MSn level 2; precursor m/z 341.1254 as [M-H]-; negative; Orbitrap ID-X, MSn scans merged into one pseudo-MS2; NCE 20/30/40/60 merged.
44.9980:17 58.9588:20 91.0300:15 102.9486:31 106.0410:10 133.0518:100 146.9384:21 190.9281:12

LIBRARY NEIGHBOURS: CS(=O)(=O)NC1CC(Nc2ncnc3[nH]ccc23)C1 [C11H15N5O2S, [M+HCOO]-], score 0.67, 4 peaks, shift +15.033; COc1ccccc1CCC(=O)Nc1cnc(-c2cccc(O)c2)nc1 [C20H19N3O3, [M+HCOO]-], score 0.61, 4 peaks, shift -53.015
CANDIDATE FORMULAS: C9H19F5N4O4 (+0.1 ppm), C17H18N4O4 (-0.4 ppm), C16H26Cl2F2O (-0.6 ppm), C9H20ClFN8O3 (-1.2 ppm), C10H20F6N4S (+4.1 ppm); 34 CHNOPSFCl formulas within 5 ppm
FORMULA: C17H18N4O4
FRAGMENTS: 133.0518 C6H5N4-
CLASS: Nucleosides, nucleotides, and analogues > Pyrrolopyrimidine nucleosides and nucleotides
SMILES: Nc1ncnc2c1ccn2C1OC(C(O)c2ccccc2)C(O)C1O
